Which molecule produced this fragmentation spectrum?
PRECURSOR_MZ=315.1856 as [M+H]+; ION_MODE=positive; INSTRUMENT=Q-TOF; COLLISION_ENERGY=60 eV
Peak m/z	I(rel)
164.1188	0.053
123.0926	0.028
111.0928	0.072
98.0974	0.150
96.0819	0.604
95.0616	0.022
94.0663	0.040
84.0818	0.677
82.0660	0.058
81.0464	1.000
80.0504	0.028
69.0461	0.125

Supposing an [M+H]+ ion, M works out to 315.1856 - 1.0073 = 314.1783 Da.
Mass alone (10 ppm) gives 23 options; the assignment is C14H26N4O2S, error +2.2 ppm, RDBE 4.
Fragment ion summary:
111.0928 C6H11N2+, loss of C8H16N2O2S
98.0974 C6H12N+, loss of C8H15N3O2S
96.0819 C6H10N+, loss of C8H17N3O2S
84.0818 C5H10N+, loss of C9H17N3O2S; tetrahydropyridinium (piperidine type)
69.0461 C3H5N2+, loss of C11H22N2O2S
Output: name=N,N-dimethyl-1-{[1-(propan-2-yl)-1H-imidazol-5-yl]methyl}piperidine-3-sulfonamide; formula=C14H26N4O2S; smiles=CC(C)n1cncc1CN1CCCC(S(=O)(=O)N(C)C)C1
